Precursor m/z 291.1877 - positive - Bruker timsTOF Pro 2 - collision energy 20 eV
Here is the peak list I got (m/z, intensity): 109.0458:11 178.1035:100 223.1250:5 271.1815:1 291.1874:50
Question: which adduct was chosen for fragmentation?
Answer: [M+H]+
Question: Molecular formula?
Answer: C17H23FN2O
Question: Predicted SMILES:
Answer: CC(NC(=O)C1CCCN1Cc1ccc(F)cc1)C1CC1
